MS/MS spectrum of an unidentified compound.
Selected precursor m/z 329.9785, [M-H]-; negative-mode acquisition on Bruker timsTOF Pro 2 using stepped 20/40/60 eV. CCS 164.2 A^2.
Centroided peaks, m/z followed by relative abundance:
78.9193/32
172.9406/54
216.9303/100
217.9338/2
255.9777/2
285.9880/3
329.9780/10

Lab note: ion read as [M-H]-, so M = 329.9785 + 1.0073 = 330.9858 Da.
The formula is C12H11BrFNO4 (+0.7 ppm, RDBE 7).
Explained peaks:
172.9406 C6H3BrF-, loss of C6H7NO4
78.9193 Br-, loss of C12H10FNO4; bromide
Explained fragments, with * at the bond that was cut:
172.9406 *c1ccc(Br)c(F)c1
Output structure O=C(O)C1COCCN1C(=O)c1ccc(Br)c(F)c1, formula C12H11BrFNO4.
FYI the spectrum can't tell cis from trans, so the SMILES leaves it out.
